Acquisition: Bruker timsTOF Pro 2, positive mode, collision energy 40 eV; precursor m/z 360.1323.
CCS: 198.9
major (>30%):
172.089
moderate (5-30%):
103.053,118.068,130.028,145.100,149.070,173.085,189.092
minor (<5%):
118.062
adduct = [M+Na]+
neutral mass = 337.1426
precursor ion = C19H19N3NaO3+
fragments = 172.089 C10H10N3+
formula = C19H19N3O3
rdbe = 12
groups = ester; benzene ring
name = (4-methyl-5-phenyl-4H-1,2,4-triazol-3-yl)methyl 4-ethoxybenzoate
smiles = CCOc1ccc(C(=O)OCc2nnc(-c3ccccc3)n2C)cc1
